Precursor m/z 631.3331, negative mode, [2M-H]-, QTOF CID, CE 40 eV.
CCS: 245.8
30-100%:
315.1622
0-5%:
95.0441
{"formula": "C17H21FN4O", "fragments": "315.1622 C17H20FN4O-"}
